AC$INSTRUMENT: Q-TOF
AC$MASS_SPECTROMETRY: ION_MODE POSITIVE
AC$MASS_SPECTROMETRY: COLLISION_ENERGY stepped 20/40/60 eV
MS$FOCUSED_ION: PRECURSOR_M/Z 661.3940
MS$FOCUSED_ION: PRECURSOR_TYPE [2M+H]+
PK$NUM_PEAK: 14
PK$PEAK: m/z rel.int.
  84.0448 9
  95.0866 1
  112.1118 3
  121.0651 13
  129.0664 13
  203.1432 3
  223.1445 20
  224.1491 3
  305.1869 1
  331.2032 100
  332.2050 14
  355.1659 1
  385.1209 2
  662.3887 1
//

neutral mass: 330.1943
formula: C19H26N2O3
precursor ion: C38H53N4O6+
smiles: C1CC(C(=O)NCC2(c3ccc(OC)cc3)CCCCC2)NC1=O
